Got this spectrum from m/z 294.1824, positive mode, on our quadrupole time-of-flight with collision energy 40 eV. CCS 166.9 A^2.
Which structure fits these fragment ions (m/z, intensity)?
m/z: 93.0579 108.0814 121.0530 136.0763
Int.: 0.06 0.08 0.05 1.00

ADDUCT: [M+H]+
FORMULA: C15H23N3O3
SMILES: CCc1c(C(=O)N2CCCC(O)(CC(N)=O)C2)ccn1C
NAME: 2-[1-(2-ethyl-1-methyl-1H-pyrrole-3-carbonyl)-3-hydroxypiperidin-3-yl]acetamide
